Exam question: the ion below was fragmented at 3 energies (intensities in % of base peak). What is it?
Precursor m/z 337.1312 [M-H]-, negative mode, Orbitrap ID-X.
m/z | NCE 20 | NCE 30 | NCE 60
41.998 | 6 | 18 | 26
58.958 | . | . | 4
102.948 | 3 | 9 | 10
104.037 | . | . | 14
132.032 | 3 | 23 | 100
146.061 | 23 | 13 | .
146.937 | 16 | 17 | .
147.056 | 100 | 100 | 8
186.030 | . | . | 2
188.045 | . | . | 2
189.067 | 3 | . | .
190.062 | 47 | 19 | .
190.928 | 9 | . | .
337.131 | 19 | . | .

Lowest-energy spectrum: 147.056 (C8H7N2O-) on top. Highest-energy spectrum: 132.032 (C7H4N2O-) on top.
Major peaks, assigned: 190.062 C9H8N3O2-, 147.056 C8H7N2O-, 146.061 C9H8NO-, 132.032 C7H4N2O-, 104.037 C6H4N2-, 41.998 CNO-
What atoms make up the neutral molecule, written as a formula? C18H18N4O3
Structure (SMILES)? COc1ccn2ncc(C(=O)NC(Cc3ccccc3)C(N)=O)c2c1
